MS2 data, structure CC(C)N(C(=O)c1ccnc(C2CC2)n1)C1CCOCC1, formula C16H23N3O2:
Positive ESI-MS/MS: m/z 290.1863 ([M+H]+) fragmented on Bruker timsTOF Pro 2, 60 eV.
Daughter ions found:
121.0764 100
119.0608 46
94.0654 15
93.0450 14
92.0500 12
80.0501 7
68.0502 7
93.0573 7
Collision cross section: 174.6
